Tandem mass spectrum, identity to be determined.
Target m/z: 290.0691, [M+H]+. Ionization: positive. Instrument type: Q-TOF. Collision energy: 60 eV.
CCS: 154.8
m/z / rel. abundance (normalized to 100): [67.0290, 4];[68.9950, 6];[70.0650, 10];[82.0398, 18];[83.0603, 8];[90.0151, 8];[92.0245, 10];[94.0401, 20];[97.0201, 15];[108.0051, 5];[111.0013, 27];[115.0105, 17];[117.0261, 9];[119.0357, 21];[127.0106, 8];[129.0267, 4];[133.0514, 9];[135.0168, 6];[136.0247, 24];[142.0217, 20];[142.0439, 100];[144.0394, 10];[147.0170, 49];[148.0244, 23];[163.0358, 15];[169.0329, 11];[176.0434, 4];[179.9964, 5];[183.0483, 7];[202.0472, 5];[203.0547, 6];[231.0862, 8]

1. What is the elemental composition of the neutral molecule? C10H10F3N5S
2. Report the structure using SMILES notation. CCc1nnc(Sc2nccc(C(F)(F)F)n2)n1C
